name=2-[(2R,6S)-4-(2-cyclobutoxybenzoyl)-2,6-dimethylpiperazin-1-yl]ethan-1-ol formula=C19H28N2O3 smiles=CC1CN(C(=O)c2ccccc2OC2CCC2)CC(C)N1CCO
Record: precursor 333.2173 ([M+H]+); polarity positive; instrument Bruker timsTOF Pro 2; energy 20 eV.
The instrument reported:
121.0293,5.9 = C7H5O2+;141.1397,6.7 = C8H17N2+;147.0816,6.1 = C10H11O+;159.1502,6.7 = C8H19N2O+;175.0763,37.9 = C11H11O2+;232.1334,2.8 = C14H18NO2+;272.1646,3.1 = C17H22NO2+;276.1601,6.4 = C16H22NO3+;279.1708,28.2 = C15H23N2O3+;333.2182,100.0 = C19H29N2O3+
